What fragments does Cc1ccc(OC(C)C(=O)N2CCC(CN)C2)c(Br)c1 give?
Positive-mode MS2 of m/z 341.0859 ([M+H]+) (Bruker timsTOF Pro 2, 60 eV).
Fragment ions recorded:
Strong: 82.0658; 83.0732
Medium: 68.0497; 70.0650; 84.0810; 89.0384; 90.0465; 91.0546; 96.0816; 105.0691; 108.0562; 120.0824; 133.0653; 134.0724; 168.9649
Weak: 78.0465; 101.1083; 115.0524; 117.0728; 119.0494
CCS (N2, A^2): 168.6
